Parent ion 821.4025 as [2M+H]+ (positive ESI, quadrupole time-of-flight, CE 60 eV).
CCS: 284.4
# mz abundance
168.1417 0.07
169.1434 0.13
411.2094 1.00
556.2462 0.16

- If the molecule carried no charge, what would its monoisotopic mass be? 410.1988
- What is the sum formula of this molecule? C19H30N4O4S
- Which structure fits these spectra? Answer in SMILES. Cc1cc(NC(=O)CN2CCCC3(CCOCC3)C2)n(C2CCS(=O)(=O)C2)n1
